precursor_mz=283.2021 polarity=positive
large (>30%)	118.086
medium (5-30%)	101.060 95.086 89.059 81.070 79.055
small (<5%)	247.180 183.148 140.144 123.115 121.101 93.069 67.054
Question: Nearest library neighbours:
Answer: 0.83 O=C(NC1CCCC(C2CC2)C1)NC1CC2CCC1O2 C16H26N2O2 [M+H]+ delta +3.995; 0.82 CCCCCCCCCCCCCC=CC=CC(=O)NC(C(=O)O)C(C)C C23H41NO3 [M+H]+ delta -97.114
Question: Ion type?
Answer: [M+H]+
Question: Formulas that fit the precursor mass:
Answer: C15H26N2O3 (+1.7 ppm), C13H28F2N2S (+2.5 ppm), C10H27ClN6O (+4.7 ppm), C9H27N6O2P (+5.4 ppm), C15H29ClF2 (+7.9 ppm); 10 CHNOPSFCl formulas within 10 ppm
Question: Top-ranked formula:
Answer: C15H26N2O3
Question: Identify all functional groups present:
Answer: urea
Question: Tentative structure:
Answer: O=C(NCCC1CC2CCC1C2)NCC1COCCO1
Question: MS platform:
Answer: Bruker timsTOF Pro 2
Question: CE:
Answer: 40 eV
Question: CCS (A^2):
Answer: 174.3
